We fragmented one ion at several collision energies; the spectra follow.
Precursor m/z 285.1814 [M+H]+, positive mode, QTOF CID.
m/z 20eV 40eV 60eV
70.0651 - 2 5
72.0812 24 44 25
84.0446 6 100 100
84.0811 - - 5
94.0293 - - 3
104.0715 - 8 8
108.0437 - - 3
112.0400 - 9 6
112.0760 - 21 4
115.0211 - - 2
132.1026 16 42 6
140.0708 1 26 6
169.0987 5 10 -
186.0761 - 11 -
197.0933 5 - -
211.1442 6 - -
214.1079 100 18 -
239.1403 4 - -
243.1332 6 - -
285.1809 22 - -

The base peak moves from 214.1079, C10H16NO4+, at the lowest energy to 84.0446, C4H6NO+, at the highest.
1. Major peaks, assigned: 214.1079 C10H16NO4+, 186.0761 C8H12NO4+, 140.0708 C7H10NO2+, 132.1026 C6H14NO2+, 112.0760 C6H10NO+, 84.0446 C4H6NO+, 72.0812 C4H10N+
2. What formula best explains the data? C14H24N2O4
3. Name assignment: ethyl 2-{N-ethyl-1-[5-oxo-1-(propan-2-yl)pyrrolidin-3-yl]formamido}acetate
4. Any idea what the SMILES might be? CCOC(=O)CN(CC)C(=O)C1CC(=O)N(C(C)C)C1
